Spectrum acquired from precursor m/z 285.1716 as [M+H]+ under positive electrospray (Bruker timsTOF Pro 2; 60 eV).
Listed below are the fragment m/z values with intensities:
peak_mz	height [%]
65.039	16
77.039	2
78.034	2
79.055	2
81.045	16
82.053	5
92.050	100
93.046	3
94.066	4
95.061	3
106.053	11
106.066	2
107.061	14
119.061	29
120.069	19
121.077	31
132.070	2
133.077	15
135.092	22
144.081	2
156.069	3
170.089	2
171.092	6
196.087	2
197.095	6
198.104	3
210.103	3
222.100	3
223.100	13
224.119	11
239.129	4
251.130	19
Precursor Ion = C16H21N4O+
Formula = C16H20N4O
Groups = amide, pyridine, imidazole
Name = N-({5H,6H,7H,8H-imidazo[1,2-a]pyridin-7-yl}methyl)-N,6-dimethylpyridine-2-carboxamide
Smiles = c1(C)cccc(C(=O)N(C)CC2CCn3ccnc3C2)n1
